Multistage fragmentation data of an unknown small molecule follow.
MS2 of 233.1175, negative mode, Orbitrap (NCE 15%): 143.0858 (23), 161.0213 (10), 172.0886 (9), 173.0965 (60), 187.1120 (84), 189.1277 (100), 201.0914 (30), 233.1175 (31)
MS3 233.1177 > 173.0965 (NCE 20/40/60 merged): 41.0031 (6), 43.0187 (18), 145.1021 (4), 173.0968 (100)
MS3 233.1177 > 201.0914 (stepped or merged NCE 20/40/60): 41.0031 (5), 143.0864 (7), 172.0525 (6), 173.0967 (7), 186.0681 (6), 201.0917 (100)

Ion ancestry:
C14H17O3- -(C2H4O2)-> C12H13O-
C14H17O3- -(CH4O)-> C13H13O2-
Adduct: [M-H]-
Formula: C14H18O3
Smiles: Cc1ccc(C2(C(=O)O)CCOCC2)cc1C
